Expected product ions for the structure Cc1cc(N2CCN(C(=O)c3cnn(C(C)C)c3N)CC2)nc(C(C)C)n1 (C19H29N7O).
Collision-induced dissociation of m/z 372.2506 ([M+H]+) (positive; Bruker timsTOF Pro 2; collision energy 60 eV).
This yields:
110.0354 / 33, 136.0953 / 8, 137.1060 / 12, 150.1029 / 4, 151.1196 / 7, 152.1188 / 10, 162.1035 / 5, 163.1106 / 5, 164.1187 / 11, 165.1262 / 5, 178.1344 / 29, 179.0932 / 4, 192.1501 / 3, 205.1452 / 7, 206.1532 / 6, 221.1768 / 100.
